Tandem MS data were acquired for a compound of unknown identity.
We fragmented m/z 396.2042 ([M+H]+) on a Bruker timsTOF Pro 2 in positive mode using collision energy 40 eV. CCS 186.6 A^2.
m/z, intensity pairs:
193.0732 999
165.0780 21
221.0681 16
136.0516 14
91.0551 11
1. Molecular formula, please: C21H25N5O3
2. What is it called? 2-(3,7-dimethyl-2,6-dioxo-2,3,6,7-tetrahydro-1H-purin-1-yl)-N-[(1-phenylcyclopentyl)methyl]acetamide
3. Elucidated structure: Cn1cnc2c1c(=O)n(CC(=O)NCC1(c3ccccc3)CCCC1)c(=O)n2C
